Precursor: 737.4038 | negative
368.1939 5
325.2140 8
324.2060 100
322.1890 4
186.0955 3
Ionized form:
[2M-H]-
Which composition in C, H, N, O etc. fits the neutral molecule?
C21H27N3O3
Molecular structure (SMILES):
Cc1cc(C(=O)N2CCC(C(=O)O)(c3ccccc3)CC2)nn1C(C)(C)C
Which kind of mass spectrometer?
Bruker timsTOF Pro 2
Collision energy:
40 eV
CCS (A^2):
283.2
